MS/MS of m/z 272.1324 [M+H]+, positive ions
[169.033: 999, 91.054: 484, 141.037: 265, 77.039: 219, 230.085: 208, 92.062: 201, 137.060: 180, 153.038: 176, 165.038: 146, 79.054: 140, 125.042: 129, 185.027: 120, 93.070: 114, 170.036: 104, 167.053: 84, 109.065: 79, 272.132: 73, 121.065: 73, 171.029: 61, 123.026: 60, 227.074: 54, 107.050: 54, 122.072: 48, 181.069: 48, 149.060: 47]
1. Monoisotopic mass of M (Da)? 271.1242
2. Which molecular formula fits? C13H21NO3S
3. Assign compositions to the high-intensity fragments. 230.085 C10H16NO3S+, 169.033 C8H9O2S+, 141.037 C7H9OS+, 91.054 C7H7+, 77.039 C6H5+
4. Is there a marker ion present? 77.039 = phenyl
5. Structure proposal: N(C)(C)S(=O)(=O)c1cc(C)c(C)cc1OCCC
6. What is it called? N,N,4,5-tetramethyl-2-propoxybenzene-1-sulfonamide
7. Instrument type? Bruker timsTOF Pro 2
8. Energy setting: 20/40/60 eV combined
9. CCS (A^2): 158.9
